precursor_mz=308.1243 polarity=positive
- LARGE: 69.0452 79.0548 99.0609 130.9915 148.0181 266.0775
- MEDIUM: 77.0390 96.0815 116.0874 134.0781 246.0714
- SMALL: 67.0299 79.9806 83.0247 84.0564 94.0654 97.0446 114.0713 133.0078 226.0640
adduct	[M+H]+
formula	C12H19F2N3O2S
fragments	266.0775 C9H14F2N3O2S+, 130.9915 C3H3N2O2S+, 99.0609 C6H8F+
groups	sulfonamide, pyrazole
smiles	c1c(S(=O)(=O)NC2CCC(F)(F)CC2)cnn1C(C)C
instrument	Bruker timsTOF Pro 2
collision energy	40 eV
ccs	176.3
